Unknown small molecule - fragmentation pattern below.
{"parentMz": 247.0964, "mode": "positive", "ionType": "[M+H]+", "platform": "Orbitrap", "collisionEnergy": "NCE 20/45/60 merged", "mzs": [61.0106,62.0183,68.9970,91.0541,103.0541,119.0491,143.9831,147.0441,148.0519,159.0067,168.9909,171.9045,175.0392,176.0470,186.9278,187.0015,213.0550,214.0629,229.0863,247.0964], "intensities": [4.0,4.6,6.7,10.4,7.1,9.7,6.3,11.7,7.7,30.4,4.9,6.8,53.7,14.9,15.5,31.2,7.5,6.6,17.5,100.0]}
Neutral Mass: 246.0892
Fragments: 229.0863 C14H13O3+, 213.0550 C13H9O3+, 176.0470 C10H8O3+, 175.0392 C10H7O3+, 148.0519 C9H8O2+, 147.0441 C9H7O2+, 119.0491 C8H7O+, 91.0541 C7H7+
Neutral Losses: H2O (water) to 229.0863
Diagnostic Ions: 91.0541 = benzyl/tropylium
Formula: C14H14O4
Class: Phenylpropanoids and polyketides > Coumarins and derivatives > Furanocoumarins
Smiles: o1c(=O)ccc2cc3c(cc12)OC(C(C)(C)O)C3
Name: Marmesin
